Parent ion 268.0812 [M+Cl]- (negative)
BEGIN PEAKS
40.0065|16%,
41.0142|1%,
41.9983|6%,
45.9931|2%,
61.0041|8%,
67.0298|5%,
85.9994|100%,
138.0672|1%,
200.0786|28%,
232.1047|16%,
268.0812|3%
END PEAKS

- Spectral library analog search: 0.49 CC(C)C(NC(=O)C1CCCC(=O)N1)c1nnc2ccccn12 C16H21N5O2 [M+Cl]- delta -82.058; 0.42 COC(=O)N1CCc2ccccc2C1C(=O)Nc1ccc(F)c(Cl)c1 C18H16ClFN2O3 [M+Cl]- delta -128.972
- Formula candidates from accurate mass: C7H15N5O4 (-2.6 ppm), C8H16FN5S (+3.2 ppm)
- Best-fit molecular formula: C7H15N5O4
- MS2 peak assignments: 200.0786 C6H10N5O3-, 85.9994 CN3O2-, 40.0065 CN2-
- Superclass/class: Amino acids, peptides, and analogues
- Present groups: ester, methoxy, primary amine, nitro, guanidine
- What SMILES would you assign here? [O-][N+](=O)NC(N)=NCCCC(N)C(=O)OC
- Name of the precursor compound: methyl (2S)-2-amino-5-[(N-nitrocarbamimidoyl)amino]pentanoate
- MS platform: Orbitrap ID-X, MSn scans merged into one pseudo-MS2
- CE: stepped or merged NCE 15/20/40/60
